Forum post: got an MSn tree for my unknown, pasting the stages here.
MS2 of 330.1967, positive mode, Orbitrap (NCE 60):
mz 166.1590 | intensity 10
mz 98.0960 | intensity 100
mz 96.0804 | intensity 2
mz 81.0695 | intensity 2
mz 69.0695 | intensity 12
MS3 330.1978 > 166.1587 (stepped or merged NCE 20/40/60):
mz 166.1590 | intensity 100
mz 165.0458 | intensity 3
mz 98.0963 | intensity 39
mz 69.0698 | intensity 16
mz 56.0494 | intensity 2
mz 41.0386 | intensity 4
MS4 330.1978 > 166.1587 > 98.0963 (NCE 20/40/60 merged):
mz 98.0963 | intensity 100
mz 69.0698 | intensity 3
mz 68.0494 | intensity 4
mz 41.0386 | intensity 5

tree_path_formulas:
C19H25FN3O+ -(C8H5FN2O)-> C11H20N+ -(C5H8)-> C6H12N+
1. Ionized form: [M+H]+
2. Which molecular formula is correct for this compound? C19H24FN3O
3. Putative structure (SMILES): n1(CC2CCN(C3CCCC3)CC2)cnc2cc(F)ccc2c1=O
